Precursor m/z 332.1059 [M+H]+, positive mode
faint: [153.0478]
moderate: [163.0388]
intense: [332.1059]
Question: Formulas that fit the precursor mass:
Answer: C11H24Cl2N3O2P (+0.9 ppm), C16H17N3O3S (-1.3 ppm), C11H17F4N3O2S (+2.6 ppm), C9H23ClN5O2PS (-3.7 ppm), C13H18FN3O4S (-4.8 ppm); 34 CHNOPSFCl formulas within 5 ppm
Question: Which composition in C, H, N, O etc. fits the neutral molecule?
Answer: C16H17N3O3S
Question: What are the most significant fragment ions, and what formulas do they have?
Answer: 163.0388 C9H7O3+, 153.0478 C7H9N2S+
Question: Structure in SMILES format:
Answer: COC(=O)c1ccc(C(=O)NC2CCN(c3nccs3)C2)cc1
Question: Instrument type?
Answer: Orbitrap ID-X
Question: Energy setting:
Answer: NCE 20
